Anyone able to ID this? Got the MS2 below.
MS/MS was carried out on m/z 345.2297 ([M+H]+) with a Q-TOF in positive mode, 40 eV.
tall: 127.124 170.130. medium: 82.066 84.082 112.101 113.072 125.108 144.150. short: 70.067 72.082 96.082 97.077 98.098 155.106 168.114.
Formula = C19H28N4O2
Smiles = C#CCOc1ccc(CCNC(=O)NCC2CN(C)CCN2C)cc1
